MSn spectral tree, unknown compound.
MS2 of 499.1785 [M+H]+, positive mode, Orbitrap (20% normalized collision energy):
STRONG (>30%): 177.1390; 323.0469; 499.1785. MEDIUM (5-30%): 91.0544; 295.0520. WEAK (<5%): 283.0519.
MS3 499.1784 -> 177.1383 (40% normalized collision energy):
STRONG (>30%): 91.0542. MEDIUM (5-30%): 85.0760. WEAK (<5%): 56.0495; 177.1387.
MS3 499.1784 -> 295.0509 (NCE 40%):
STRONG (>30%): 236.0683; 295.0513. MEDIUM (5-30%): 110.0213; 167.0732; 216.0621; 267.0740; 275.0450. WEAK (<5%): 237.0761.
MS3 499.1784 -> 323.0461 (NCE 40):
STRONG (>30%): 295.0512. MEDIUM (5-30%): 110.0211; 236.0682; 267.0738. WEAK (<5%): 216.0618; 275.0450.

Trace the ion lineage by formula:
C26H26F3N4OS+ -(C15H9F3N2OS)-> C11H17N2+
C26H26F3N4OS+ -(C12H16N2O)-> C14H10F3N2S+
C26H26F3N4OS+ -(C11H16N2)-> C15H10F3N2OS+
Empirical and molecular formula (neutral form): C26H25F3N4OS. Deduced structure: c12nc(SCC(=O)N3CCN(Cc4ccccc4)CC3)nc(C(F)(F)F)c1CCc1ccccc1-2. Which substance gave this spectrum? 1-(4-benzylpiperazin-1-yl)-2-[[4-(trifluoromethyl)-5,6-dihydrobenzo[h]quinazolin-2-yl]sulfanyl]ethanone.
